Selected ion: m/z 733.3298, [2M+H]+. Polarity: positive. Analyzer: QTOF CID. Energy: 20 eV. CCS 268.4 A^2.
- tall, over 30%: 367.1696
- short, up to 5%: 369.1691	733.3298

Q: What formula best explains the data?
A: C18H26N2O4S
